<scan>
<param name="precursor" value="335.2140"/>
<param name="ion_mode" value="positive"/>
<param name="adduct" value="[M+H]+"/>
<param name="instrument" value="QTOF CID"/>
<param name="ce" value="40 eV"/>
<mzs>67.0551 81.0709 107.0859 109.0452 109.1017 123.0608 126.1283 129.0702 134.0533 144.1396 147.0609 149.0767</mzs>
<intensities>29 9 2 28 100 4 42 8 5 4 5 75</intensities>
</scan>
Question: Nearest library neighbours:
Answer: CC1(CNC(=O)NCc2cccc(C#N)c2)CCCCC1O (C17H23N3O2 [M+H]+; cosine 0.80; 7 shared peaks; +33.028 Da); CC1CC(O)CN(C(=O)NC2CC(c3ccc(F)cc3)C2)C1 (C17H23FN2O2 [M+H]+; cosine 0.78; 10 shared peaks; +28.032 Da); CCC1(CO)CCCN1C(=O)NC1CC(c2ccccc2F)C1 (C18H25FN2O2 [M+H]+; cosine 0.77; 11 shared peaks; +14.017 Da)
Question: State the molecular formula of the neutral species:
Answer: C19H27FN2O2
Question: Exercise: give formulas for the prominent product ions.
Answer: 149.0767 C10H10F+, 126.1283 C8H16N+, 109.1017 C8H13+, 109.0452 C7H6F+, 67.0551 C5H7+
Question: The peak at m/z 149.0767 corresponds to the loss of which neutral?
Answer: C9H18N2O2
Question: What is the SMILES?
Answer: O=C(NCCC1CCCCC1O)NC1CC(c2ccccc2F)C1
